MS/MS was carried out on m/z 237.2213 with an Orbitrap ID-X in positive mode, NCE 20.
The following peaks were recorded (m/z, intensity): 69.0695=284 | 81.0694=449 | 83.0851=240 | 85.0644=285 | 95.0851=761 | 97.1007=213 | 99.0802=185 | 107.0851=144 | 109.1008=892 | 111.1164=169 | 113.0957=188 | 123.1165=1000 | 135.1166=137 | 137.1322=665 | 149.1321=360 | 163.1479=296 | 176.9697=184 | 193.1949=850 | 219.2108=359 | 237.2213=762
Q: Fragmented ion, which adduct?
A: [M+H-H2O]+
Q: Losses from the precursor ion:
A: H2O (water) to 219.2108
Q: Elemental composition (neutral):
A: C16H30O2
Q: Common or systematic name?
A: Ambroxdiol
Q: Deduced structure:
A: CC1(C)CCCC2(C)C1CCC(C)(O)C2CCO
